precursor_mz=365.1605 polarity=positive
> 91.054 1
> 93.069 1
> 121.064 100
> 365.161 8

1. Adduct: [M+H]+
2. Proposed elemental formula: C20H20N4O3
3. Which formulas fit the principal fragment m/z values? 121.064 C8H9O+
4. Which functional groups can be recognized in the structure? amide, lactam, methoxy, benzene ring, piperazine, imidazole
5. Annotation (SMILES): COc1ccccc1Cn1cnc2cc(C(=O)N3CCNC(=O)C3)ccc21
6. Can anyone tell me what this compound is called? 4-{1-[(2-methoxyphenyl)methyl]-1H-1,3-benzodiazole-5-carbonyl}piperazin-2-one
7. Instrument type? Orbitrap ID-X
8. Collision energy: NCE 20
